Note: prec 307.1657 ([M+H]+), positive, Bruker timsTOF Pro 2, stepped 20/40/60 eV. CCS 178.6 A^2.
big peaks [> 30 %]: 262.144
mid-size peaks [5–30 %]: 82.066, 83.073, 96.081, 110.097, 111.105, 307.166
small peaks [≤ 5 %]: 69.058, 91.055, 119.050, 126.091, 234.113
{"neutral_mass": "306.1580", "fragments": "262.144 C15H20NO3+; 111.105 C7H13N+; 110.097 C7H12N+; 96.081 C6H10N+; 83.073 C5H9N+; 82.066 C5H8N+", "formula": "C16H22N2O4", "smiles": "COC(=O)c1ccc(OCCN2CCCCC2C(N)=O)cc1", "name": "methyl 4-[2-(2-carbamoylpiperidin-1-yl)ethoxy]benzoate"}
